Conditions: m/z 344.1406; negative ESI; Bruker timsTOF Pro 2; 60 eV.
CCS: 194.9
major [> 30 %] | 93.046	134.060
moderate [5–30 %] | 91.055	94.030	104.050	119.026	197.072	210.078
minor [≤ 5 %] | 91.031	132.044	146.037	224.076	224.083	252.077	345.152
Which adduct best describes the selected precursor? [M-H]-. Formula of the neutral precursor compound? C21H19N3O2. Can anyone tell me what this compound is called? 2-methyl-N-({3-[(pyridin-4-yl)carbamoyl]phenyl}methyl)benzamide. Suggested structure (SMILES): Cc1ccccc1C(=O)NCc1cccc(C(=O)Nc2ccncc2)c1.
